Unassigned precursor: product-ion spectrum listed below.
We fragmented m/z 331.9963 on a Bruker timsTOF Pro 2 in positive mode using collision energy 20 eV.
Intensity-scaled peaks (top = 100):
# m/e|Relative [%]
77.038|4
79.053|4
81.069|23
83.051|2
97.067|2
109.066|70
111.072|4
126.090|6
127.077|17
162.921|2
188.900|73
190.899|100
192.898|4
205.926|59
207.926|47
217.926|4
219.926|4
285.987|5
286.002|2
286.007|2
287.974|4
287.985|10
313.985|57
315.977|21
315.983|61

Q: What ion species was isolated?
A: [M+H]+
Q: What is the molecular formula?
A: C12H14BrNO3S
Q: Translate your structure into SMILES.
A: O=C(NCC(CC1CC1)C(=O)O)c1csc(Br)c1
